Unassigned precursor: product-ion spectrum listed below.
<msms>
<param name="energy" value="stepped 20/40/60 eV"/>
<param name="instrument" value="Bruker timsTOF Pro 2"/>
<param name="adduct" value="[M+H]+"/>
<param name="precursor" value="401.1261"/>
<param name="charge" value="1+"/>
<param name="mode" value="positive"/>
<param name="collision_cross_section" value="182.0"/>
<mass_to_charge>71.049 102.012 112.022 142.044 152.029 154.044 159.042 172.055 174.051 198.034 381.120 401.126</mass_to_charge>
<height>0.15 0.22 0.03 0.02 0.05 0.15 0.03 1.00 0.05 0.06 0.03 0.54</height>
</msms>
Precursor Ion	C17H20F3N4O2S+
Fragments	159.042 C8H6F3+, 154.044 C6H8N3S+, 102.012 C2H4N3S+, 71.049 C4H7O+
Formula	C17H19F3N4O2S
Smiles	CC(CNC(=O)Nc1nnc(C2CCCO2)s1)c1ccc(C(F)(F)F)cc1
